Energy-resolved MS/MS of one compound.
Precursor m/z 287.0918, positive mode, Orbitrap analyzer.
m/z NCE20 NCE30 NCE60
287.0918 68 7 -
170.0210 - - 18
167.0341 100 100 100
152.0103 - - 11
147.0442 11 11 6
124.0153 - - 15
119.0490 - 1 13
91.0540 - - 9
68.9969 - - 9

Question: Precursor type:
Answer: [M+H]+
Question: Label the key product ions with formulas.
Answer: 167.0341 C8H7O4+; 152.0103 C7H4O4+; 147.0442 C9H7O2+; 124.0153 C6H4O3+; 119.0490 C8H7O+
Question: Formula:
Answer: C16H14O5
Question: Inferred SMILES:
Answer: COc1cc(O)cc(O)c1C(=O)C=Cc1ccc(O)cc1
Question: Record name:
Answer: Helichrysetin
